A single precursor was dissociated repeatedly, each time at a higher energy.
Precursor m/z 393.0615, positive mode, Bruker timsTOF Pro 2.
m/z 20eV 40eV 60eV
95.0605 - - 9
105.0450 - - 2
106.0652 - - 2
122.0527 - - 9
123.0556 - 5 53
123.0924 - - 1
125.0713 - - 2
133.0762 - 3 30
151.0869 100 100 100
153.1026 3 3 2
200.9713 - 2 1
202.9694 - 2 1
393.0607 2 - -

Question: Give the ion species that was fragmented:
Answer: [M+H]+
Question: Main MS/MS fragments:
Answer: 151.0869 C8H11N2O+, 133.0762 C8H9N2+, 123.0556 C6H7N2O+
Question: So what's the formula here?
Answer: C18H18BrFN2O2
Question: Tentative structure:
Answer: CC(CC(=O)N1CCCc2cc[nH]c(=O)c21)c1ccc(F)c(Br)c1
